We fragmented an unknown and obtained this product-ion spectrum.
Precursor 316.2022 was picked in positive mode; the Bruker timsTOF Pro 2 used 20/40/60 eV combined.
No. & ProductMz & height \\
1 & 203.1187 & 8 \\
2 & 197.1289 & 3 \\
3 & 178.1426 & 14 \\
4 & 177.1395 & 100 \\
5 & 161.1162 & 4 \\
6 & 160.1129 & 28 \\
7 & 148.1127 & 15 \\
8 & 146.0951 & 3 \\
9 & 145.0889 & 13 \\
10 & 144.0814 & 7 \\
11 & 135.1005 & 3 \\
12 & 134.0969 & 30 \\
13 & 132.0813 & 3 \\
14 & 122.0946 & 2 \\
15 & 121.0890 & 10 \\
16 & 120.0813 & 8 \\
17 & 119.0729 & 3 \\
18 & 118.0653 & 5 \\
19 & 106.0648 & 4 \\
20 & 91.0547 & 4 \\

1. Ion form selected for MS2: [M+H]+
2. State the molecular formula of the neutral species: C18H25N3O2
3. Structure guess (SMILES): CC1CN(C)c2ccccc2CN1C(=O)NC1CC2CCC1O2
